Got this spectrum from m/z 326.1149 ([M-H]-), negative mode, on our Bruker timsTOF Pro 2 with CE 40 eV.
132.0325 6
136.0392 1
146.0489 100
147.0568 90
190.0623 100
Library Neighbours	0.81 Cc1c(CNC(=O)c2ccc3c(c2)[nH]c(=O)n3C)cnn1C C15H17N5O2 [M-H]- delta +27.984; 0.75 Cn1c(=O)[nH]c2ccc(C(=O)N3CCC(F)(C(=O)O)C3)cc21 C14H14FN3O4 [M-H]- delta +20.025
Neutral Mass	327.1219
Candidate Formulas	C17H17N3O4 (+0.8 ppm), C11H23Cl2N5O2 (-2.2 ppm), C9H21N5O6S (+2.8 ppm), C18H18FN3S (+5.0 ppm), C16H20F2NO2P (+6.7 ppm); 51 CHNOPSFCl formulas within 10 ppm
Formula	C17H17N3O4
Precursor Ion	C17H16N3O4-
Smiles	COc1ccc(CNC(=O)c2ccc3c(c2)[nH]c(=O)n3C)cc1O
